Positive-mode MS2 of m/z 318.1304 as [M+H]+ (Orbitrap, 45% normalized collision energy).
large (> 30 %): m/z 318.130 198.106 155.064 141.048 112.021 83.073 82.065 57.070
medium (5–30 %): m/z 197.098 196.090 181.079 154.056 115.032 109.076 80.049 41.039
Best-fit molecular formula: C13H23N3O2S2. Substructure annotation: sulfonamide, piperidine. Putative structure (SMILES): CCCCS(=O)(=O)N1CCC(c2nnc(CC)s2)CC1.
